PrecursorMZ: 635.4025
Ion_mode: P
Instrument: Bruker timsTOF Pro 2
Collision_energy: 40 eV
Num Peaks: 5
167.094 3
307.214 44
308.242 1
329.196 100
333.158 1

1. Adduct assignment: [2M+Na]+
2. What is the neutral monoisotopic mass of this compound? 306.2056
3. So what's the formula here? C16H26N4O2
4. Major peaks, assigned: 329.196 C16H26N4NaO2+; 167.094 C7H11N4O+
5. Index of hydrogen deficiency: 6
6. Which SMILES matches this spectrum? CNc1nc(C)cc(C(=O)NC(CCO)C2CCCCC2)n1
